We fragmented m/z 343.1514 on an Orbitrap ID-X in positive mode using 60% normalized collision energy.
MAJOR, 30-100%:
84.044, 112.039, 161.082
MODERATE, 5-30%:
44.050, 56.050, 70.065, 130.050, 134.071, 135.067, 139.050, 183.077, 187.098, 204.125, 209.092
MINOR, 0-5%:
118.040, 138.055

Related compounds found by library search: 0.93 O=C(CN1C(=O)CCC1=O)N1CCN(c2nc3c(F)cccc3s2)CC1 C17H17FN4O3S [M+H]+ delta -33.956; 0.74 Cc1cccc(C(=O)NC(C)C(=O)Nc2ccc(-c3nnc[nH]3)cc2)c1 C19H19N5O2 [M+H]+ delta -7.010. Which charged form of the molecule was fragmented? [M+H]+. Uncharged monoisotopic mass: 342.1440. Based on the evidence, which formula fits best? C16H18N6O3. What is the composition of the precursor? C16H19N6O3+. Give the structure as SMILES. O=C(CN1C(=O)CCC1=O)N1CCN(c2ncnc3[nH]ccc23)CC1.
